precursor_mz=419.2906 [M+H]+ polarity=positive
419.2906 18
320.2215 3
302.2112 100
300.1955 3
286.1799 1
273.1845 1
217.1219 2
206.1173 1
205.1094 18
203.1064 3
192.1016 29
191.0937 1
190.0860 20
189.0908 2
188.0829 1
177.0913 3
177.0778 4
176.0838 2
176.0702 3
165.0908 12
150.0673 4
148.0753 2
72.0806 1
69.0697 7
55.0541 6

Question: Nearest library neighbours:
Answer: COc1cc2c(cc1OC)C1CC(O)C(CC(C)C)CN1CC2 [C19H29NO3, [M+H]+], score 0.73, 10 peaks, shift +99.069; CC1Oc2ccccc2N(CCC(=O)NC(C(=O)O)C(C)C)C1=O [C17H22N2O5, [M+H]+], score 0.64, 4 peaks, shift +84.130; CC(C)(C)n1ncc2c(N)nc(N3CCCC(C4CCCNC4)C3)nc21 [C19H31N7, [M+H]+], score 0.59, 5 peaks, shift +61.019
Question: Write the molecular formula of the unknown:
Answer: C24H38N2O4
Question: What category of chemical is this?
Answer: Organic acids and derivatives / Carboxylic acids and derivatives
Question: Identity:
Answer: Valbenazine
Question: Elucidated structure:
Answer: COc1cc2c(cc1OC)C1CC(OC(=O)C(N)C(C)C)C(CC(C)C)CN1CC2
Question: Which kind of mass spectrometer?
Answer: Orbitrap ID-X
Question: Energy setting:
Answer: NCE 20/45/60 merged
